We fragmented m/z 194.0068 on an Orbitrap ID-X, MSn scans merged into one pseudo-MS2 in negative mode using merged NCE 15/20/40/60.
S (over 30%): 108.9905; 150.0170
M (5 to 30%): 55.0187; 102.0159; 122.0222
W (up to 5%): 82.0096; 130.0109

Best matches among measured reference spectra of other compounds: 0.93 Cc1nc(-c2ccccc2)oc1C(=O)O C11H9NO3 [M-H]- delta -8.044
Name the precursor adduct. [M-H]-
Which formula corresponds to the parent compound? C6H4F3NO3
Formula, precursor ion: C6H3F3NO3-
Top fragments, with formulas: 150.0170 C5H3F3NO-, 130.0109 C5H2F2NO-, 122.0222 C4H3F3N-, 102.0159 C4H2F2N-
Can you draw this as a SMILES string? Cc1nc(C(F)(F)F)c(C(=O)O)o1
